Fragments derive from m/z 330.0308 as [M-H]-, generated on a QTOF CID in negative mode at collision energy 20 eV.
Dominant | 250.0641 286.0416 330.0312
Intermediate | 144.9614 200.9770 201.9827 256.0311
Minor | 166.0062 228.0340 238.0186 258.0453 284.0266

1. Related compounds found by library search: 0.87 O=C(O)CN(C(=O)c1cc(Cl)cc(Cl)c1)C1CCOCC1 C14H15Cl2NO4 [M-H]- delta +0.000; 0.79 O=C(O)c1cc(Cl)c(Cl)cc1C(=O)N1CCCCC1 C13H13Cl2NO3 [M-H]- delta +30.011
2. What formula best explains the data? C14H15Cl2NO4
3. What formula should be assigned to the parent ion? C14H14Cl2NO4-
4. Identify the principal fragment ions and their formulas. 286.0416 C13H14Cl2NO2-, 258.0453 C12H14Cl2NO-, 256.0311 C12H12Cl2NO-, 250.0641 C13H13ClNO2-, 238.0186 C12H10Cl2N-, 201.9827 C8H6Cl2NO-, 166.0062 C8H5ClNO-, 144.9614 C6H3Cl2-
5. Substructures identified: carboxylic acid, amide, benzene ring, aryl chloride
6. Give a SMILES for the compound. O=C(O)CN(C(=O)c1ccc(Cl)c(Cl)c1)C1CCOCC1
7. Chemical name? 2-[1-(3,4-dichlorophenyl)-N-(oxan-4-yl)formamido]acetic acid
